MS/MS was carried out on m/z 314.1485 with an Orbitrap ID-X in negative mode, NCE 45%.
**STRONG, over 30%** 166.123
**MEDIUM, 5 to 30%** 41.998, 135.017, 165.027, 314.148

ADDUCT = [M-H]-
NEUTRAL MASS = 315.1558
CANDIDATE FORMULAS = C15H20F3N3O (-0.2 ppm), C11H26ClN3O5 (-1.0 ppm), C11H22N7O2P (-4.7 ppm); 16 CHNOPSFCl formulas within 5 ppm
FORMULA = C15H20F3N3O
PRECURSOR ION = C15H19F3N3O-
GROUPS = amide, imidazole, trifluoromethyl
SMILES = O=C(NCc1ncc(C(F)(F)F)[nH]1)C1CC1C1CCCCC1
